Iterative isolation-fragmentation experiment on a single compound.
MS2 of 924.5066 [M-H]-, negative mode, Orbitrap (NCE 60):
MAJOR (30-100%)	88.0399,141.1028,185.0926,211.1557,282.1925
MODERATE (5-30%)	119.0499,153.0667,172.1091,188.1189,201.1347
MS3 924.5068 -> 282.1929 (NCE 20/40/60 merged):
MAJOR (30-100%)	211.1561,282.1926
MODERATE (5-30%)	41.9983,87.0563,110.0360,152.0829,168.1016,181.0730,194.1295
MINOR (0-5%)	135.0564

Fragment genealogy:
C43H66N13O10- -(C30H42N8O8)-> C13H24N5O2-
Molecular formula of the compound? C43H67N13O10
Structure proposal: N(C(=O)C(CCCN=C(N)N)NC(=O)CNC)C(C(=O)NC(Cc1ccc(O)cc1)C(=O)NC(C(=O)NC(Cc1cnc[nH]1)C(=O)N1CCCC1C(=O)NC(C)C(=O)O)C(C)CC)C(C)C
